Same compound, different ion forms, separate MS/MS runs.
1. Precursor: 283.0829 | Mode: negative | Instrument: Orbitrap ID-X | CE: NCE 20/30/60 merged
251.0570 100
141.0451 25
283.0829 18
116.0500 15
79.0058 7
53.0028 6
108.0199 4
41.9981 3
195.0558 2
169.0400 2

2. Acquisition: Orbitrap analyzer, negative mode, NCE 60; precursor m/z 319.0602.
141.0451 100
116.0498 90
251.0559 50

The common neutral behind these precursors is 284.0902 from 283.0829 as [M-H]-, 284.0908 from 319.0602 as [M+Cl]-.
{"formula": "C14H12N4O3", "fragments": "from the [M-H]- precursor, 251.0570 C13H7N4O2-, 141.0451 C9H5N2-, 116.0500 C8H6N-, 108.0199 C4H2N3O-, 79.0058 C4HNO-", "smiles": "COC(=O)c1[nH]ncc1NC(=O)c1ccc2cc[nH]c2c1"}
